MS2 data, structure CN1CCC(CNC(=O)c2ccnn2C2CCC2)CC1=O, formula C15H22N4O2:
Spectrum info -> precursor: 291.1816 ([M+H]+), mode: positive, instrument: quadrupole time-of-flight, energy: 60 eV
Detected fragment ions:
160.087 41 C9H10N3+
143.118 24 C7H15N2O+
134.071 152 C7H8N3+
133.076 21 C8H9N2+
126.092 269 C7H12NO+
121.077 22 C7H9N2+
112.076 47 C6H10NO+
110.061 22 C6H8NO+
107.062 70 C6H7N2+
98.096 32 C6H12N+
95.024 999 C4H3N2O+
84.082 50 C5H10N+
83.073 27 C5H9N+
82.065 128 C5H8N+
80.050 35 C5H6N+
